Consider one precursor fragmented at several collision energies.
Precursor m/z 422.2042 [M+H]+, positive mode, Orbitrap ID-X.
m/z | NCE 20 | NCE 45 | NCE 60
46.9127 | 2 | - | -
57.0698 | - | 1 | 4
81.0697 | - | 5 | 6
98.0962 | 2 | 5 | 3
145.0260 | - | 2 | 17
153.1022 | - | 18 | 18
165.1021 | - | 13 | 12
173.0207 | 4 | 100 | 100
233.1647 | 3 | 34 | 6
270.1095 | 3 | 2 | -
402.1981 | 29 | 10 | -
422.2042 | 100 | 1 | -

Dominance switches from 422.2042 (C22H27F3N3O2+) to 173.0207 (C8H4F3O+) across the collision energy range.
fragments	402.1981 C22H26F2N3O2+, 233.1647 C14H21N2O+, 173.0207 C8H4F3O+, 165.1021 C9H13N2O+, 153.1022 C8H13N2O+, 145.0260 C7H4F3+
formula	C22H26F3N3O2
smiles	CC(C)(C)c1ccc(=O)n(CC2CCN(C(=O)c3ccccc3C(F)(F)F)CC2)n1
